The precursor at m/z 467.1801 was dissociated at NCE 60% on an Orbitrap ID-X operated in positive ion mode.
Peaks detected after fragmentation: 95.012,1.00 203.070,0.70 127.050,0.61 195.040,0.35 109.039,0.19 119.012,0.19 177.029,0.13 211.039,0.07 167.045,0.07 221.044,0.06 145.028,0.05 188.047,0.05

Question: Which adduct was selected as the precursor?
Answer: [M+H]+
Question: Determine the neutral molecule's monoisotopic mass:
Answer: 466.1740
Question: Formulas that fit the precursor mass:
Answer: C17H31Cl2F3N4O3 (+0.6 ppm), C15H27ClF4N6O4 (+2.1 ppm), C13H33Cl2N8O4P (-2.4 ppm), C25H26N2O7 (-2.5 ppm), C18H26N8O5S (-4.0 ppm); 138 CHNOPSFCl formulas within 5 ppm
Question: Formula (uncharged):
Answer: C25H26N2O7
Question: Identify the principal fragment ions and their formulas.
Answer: 195.040 C8H7N2O4+; 127.050 C5H7N2O2+; 119.012 C7H3O2+; 109.039 C5H5N2O+; 95.012 C5H3O2+
Question: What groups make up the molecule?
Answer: lactam, ketone, methoxy, benzene ring, furan
Question: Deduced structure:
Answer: COc1cc(C2C(C(=O)c3ccco3)=C(O)C(=O)N2c2cc(C)on2)ccc1OCCC(C)C
